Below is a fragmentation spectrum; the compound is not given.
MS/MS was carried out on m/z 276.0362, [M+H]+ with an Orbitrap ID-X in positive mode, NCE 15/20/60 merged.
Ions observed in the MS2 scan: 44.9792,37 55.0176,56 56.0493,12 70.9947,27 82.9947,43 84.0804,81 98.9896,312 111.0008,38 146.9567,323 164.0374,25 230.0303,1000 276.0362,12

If [M+H]+ is correct, the neutral compound is 276.0362 - 1.0073 = 275.0289 Da.
The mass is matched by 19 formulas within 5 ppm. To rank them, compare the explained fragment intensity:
C10H13NO4S2 +1.2 ppm, 98%
C9H11FN3O2PS -1.6 ppm, 83%
C8H7F2N5O2S +0.3 ppm, 79%
The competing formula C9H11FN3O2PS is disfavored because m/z 146.9567, explained by C10H13NO4S2 as C4H3O2S2+, is not a subformula ion of it.
Scoring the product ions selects C10H13NO4S2 (mass error +1.2 ppm, RDBE 5).
Identify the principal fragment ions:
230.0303 C9H12NO2S2+, loss of formic acid (or H2O + CO) (CH2O2)
146.9567 C4H3O2S2+, loss of C6H11NO2
84.0804 C5H10N+, loss of C5H4O4S2; tetrahydropyridinium (piperidine type)
82.9947 C4H3S+, loss of C6H11NO4S
55.0176 C3H3O+, loss of C7H11NO3S2
Correct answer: O=C(O)C1CCCCN1S(=O)(=O)c1cccs1 with formula C10H13NO4S2
Stereochemistry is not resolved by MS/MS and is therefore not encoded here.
